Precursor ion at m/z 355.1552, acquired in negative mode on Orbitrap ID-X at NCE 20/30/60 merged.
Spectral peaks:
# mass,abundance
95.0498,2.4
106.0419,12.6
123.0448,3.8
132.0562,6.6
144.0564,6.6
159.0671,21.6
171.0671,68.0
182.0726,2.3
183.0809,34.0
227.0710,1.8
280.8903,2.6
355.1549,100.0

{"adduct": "[M-H]-", "formula": "C22H20N4O", "fragments": "183.0809 C13H11O-, 171.0671 C9H7N4-, 159.0671 C8H7N4-, 144.0564 C8H6N3-", "class": "Benzenoids > Benzene and substituted derivatives > Diphenylethers", "smiles": "c1(CCNc2ncnc3ccc(N)cc23)ccc(Oc2ccccc2)cc1"}
